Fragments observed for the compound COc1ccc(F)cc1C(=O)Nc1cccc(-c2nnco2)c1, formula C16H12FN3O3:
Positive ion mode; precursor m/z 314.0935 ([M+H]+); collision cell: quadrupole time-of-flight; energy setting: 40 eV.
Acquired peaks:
153.0351 | 100.0
95.0292 | 15.1
110.0166 | 8.6
97.0451 | 7.0
138.0115 | 5.4
77.0388 | 2.2
125.0402 | 2.1
Collision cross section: 174.6
